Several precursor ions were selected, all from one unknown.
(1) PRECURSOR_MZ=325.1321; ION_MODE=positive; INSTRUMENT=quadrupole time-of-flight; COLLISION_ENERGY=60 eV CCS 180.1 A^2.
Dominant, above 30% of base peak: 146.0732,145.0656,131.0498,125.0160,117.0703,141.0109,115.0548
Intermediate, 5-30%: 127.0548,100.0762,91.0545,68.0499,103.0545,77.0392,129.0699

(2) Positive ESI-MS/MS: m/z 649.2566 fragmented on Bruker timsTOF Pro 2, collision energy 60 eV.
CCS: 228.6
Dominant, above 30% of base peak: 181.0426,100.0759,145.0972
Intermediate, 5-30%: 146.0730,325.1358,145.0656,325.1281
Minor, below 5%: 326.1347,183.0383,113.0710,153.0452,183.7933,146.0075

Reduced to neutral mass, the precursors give 324.1248 from 325.1321 as [M+H]+, 324.1247 from 649.2566 as [2M+H]+.
- Empirical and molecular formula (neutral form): C16H21ClN2O3
- Fragmentation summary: from the [2M+H]+ precursor, 181.0426 C10H10ClO+, 145.0972 C6H13N2O2+, 145.0656 C10H9O+, 113.0710 C5H9N2O+, 100.0759 C5H10NO+
- Give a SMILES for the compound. C1NC(C(=O)NC2CCCOc3c(Cl)cccc32)CC1OC
